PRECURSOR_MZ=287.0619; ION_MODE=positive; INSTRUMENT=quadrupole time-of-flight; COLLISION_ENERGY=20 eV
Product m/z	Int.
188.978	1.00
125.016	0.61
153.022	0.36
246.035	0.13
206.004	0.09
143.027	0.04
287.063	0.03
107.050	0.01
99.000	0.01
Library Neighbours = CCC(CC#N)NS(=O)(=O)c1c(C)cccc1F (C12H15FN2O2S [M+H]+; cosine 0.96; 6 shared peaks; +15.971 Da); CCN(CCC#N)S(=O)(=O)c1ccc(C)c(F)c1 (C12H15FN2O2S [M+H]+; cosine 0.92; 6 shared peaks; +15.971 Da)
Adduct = [M+H]+
Formula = C12H15ClN2O2S
Fragments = 246.035 C10H13ClNO2S+; 188.978 C7H6ClO2S+; 125.016 C7H6Cl+
Smiles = CCC(CC#N)NS(=O)(=O)c1cc(C)ccc1Cl
Name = 2-chloro-N-(1-cyanobutan-2-yl)-5-methylbenzene-1-sulfonamide
